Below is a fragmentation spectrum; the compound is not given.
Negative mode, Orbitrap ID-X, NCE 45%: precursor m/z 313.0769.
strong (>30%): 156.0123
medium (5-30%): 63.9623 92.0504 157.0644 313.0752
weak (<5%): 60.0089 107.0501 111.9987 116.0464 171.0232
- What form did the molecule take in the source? [M-H]-
- Based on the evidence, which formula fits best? C15H14N4O2S
- Substructures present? aniline nitrogen, sulfonamide, benzene ring, pyrazole
- Structure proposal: Nc1ccc(S(=O)(=O)Nc2ccnn2-c2ccccc2)cc1
- Compound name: sulfaphenazole
